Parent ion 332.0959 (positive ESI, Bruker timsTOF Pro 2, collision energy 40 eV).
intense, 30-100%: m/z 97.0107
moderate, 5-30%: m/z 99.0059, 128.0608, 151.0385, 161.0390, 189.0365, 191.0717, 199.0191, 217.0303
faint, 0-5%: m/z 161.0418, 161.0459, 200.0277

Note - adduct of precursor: [M+H]+. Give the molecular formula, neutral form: C17H17NO4S. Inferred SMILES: O=C(O)C1CCCN1C(=O)c1cccc(OCc2cccs2)c1.
